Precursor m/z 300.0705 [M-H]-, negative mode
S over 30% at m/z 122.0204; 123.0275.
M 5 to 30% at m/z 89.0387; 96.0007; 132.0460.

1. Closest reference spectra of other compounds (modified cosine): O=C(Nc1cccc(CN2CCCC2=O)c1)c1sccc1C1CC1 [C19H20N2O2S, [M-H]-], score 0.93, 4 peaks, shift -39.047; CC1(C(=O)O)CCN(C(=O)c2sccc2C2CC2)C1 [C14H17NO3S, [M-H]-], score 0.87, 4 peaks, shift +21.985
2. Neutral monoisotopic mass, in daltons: 301.0773
3. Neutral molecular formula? C16H15NO3S
4. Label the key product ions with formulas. 123.0275 C7H7S-; 122.0204 C7H6S-; 89.0387 C7H5-
5. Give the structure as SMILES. Cc1ccc(C(=O)O)cc1NC(=O)c1sccc1C1CC1
6. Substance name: 3-(3-cyclopropylthiophene-2-amido)-4-methylbenzoic acid
7. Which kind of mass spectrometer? Bruker timsTOF Pro 2
8. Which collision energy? 60 eV
9. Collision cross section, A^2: 179.7
